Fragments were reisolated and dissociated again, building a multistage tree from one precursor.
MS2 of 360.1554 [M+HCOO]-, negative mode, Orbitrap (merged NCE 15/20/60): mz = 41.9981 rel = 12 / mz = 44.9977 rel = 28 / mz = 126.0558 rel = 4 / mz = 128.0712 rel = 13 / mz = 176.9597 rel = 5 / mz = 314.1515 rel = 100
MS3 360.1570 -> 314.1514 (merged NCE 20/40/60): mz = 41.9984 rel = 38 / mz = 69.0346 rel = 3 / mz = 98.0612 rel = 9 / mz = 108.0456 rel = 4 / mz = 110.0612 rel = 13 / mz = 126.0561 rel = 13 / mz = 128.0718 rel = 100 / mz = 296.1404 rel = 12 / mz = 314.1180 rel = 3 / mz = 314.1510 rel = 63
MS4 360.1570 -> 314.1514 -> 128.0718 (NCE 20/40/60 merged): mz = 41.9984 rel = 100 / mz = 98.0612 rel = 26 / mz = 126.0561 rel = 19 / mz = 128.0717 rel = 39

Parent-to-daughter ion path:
C18H22N3O5- -(CH2O2)-> C17H20N3O3- -(C11H10N2O)-> C6H10NO2-
Q: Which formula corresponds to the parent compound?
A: C17H21N3O3
Q: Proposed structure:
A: COc1ccc2ccc(NCC3(C(N)=O)CCOCC3)nc2c1
